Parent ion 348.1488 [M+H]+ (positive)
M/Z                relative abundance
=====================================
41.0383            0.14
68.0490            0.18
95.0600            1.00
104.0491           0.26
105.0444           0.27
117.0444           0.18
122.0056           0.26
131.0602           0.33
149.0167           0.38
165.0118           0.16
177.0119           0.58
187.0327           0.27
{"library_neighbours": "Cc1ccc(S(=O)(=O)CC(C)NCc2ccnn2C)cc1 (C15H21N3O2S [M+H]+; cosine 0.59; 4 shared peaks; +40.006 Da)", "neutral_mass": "347.1416", "formula": "C16H21N5O2S", "smiles": "N(CCCC)c1cc(C#N)ccc1S(=O)(=O)NCCc1cn[nH]c1", "instrument": "Orbitrap ID-X", "collision_energy": "NCE 60"}
